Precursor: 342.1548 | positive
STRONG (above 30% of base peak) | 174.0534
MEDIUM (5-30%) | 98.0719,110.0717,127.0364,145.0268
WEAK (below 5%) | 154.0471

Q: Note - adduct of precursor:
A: [M+H]+
Q: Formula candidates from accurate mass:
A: C14H25F2NO4S (+0.8 ppm), C15H18F3N5O (+3.5 ppm), C18H17F2N5 (+6.8 ppm), C10H21F2N7O2S (+8.7 ppm); 42 CHNOPSFCl formulas within 10 ppm
Q: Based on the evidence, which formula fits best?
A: C15H18F3N5O
Q: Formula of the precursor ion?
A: C15H19F3N5O+
Q: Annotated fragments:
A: 174.0534 C8H7F3N+, 110.0717 C5H8N3+, 98.0719 C4H8N3+
Q: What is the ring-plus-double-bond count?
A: 8
Q: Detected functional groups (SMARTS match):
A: amide; tertiary amine; benzene ring; trifluoromethyl
Q: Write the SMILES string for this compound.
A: Cc1nnc(CN(C)CC(=O)Nc2cccc(C(F)(F)F)c2)n1C
Q: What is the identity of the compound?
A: 2-{[(4,5-dimethyl-4H-1,2,4-triazol-3-yl)methyl](methyl)amino}-N-[3-(trifluoromethyl)phenyl]acetamide
Q: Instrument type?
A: Bruker timsTOF Pro 2
Q: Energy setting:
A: 60 eV
Q: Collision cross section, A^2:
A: 170.6
